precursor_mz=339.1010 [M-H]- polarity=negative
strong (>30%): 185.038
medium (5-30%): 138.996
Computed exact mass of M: 340.1093
Provide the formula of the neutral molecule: C15H20N2O5S
Putative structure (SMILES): c1(C)nc(NC(=O)C2CCCCC2C(=O)O)sc1C(=O)OCC
Instrument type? Orbitrap ID-X
Collision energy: NCE 20
